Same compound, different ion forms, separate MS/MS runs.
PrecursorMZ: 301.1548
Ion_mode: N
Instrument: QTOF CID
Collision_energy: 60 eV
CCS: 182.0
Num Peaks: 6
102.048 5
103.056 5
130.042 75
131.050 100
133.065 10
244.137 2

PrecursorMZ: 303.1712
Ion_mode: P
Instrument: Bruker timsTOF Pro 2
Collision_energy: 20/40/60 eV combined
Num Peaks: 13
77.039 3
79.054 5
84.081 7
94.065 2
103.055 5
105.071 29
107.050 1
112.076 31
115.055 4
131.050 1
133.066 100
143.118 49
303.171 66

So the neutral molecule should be 302.1621 from 301.1548 as [M-H]-; 302.1639 from 303.1712 as [M+H]+.
FORMULA	C17H22N2O3
FRAGMENTS	from the [M-H]- precursor, 133.065 C9H9O-, 131.050 C9H7O-, 130.042 C9H6O-, 103.056 C8H7-, 102.048 C8H6-
SMILES	CNC(=O)C1CCN(C(=O)C2CCc3cccc(O)c32)CC1
